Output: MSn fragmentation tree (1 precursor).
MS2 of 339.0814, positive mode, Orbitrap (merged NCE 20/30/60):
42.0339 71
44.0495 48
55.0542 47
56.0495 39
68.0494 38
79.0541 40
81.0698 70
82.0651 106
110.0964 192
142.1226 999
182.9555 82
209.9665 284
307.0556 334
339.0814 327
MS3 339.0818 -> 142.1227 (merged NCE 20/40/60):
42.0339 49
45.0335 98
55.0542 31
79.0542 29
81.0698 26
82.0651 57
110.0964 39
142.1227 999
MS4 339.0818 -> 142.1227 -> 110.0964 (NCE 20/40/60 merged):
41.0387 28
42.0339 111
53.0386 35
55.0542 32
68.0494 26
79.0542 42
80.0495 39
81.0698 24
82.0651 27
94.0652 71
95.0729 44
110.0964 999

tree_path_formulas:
C14H20BrN4O+ -(C6H4BrN3)-> C8H16NO+ -(CH4O)-> C7H12N+
By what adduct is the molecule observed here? [M+H]+
Which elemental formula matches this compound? C14H19BrN4O
Give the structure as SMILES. COCC1(CNc2ncc(Br)cc2C#N)CCNCC1
